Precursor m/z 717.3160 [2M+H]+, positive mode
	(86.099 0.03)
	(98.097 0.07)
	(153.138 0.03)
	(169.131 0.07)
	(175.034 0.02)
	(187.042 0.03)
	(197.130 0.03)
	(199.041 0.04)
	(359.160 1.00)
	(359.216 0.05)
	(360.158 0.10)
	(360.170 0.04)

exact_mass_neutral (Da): 358.1529
Formula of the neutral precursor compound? C19H22N2O5
For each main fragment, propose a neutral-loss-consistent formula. 359.160 C19H23N2O5+, 169.131 C9H17N2O+, 98.097 C6H12N+
Inferred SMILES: CCCN1CCCN(C(=O)COc2ccc3ccc(=O)oc3c2)CC1=O
Instrument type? Bruker timsTOF Pro 2
Collision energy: stepped 20/40/60 eV
CCS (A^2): 245.2
